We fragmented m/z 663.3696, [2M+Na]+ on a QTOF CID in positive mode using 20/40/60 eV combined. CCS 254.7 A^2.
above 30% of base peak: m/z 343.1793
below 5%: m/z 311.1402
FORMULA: C18H25FN2O2
FRAGMENTS: 343.1793 C18H25FN2NaO2+
